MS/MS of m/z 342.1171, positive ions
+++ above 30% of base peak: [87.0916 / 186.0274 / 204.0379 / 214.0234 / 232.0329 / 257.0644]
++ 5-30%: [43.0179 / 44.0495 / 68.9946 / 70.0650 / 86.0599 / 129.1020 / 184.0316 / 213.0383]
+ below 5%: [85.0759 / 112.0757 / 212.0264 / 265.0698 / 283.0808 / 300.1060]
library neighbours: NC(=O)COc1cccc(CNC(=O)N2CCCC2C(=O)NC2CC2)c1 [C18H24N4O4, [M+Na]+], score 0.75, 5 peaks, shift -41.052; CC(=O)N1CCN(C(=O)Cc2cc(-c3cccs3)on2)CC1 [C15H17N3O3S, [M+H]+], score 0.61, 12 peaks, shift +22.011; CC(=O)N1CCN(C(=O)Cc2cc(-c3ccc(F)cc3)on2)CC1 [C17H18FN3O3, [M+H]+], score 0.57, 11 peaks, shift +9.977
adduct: [M+H]+
neutral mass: 341.1100
candidate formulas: C14H14F3N5O2 (-0.4 ppm), C11H18ClF6N3 (+1.4 ppm), C9H20FN7O2S2 (-1.7 ppm), C10H21FN5O3PS (+3.4 ppm), C11H24ClN5OS2 (-3.7 ppm); 33 CHNOPSFCl formulas within 5 ppm
formula: C14H14F3N5O2
smiles: CC(=O)N1CCN(C(=O)c2cncc3[nH]c(C(F)(F)F)nc23)CC1
instrument: Orbitrap ID-X
collision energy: NCE 60%
